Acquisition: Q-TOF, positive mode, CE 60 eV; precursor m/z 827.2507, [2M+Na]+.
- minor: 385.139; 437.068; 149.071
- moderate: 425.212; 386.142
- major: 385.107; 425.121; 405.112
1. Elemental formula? C20H17F3N4O2
2. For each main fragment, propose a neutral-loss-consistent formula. 385.107 C20H15FN4NaO2+
3. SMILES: Cc1ccc(C(=O)Nc2c(C(F)F)n[nH]c2C)cc1NC(=O)c1ccccc1F
